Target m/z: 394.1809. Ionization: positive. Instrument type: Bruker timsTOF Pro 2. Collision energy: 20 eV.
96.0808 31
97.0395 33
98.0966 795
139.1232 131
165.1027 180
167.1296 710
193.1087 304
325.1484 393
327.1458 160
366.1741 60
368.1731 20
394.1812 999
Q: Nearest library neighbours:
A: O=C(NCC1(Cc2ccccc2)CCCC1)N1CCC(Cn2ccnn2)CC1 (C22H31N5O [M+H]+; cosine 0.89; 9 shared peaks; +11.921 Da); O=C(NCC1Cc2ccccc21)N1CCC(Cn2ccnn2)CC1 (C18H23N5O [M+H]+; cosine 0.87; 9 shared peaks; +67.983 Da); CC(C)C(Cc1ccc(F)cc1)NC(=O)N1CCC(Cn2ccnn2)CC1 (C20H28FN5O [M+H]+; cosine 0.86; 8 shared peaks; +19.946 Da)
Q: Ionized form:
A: [M+H]+
Q: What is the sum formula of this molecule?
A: C19H25ClFN5O
Q: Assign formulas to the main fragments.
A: 325.1484 C17H23ClFN2O+; 193.1087 C9H13N4O+; 167.1296 C8H15N4+; 139.1232 C8H15N2+; 98.0966 C6H12N+
Q: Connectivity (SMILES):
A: CC(C)(CNC(=O)N1CCC(Cn2ccnn2)CC1)c1ccc(F)cc1Cl
